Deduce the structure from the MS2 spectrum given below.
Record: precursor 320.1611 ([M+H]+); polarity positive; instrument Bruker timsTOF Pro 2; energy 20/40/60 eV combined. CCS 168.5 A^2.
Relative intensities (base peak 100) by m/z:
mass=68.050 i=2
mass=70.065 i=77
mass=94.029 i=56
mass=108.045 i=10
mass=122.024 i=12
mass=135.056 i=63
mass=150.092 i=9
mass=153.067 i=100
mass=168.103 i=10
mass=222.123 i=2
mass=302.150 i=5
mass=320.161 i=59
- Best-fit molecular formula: C16H21N3O4
- Any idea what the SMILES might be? CNC(=O)c1cc(OC2CCN(C(=O)C3(O)CCC3)C2)ccn1
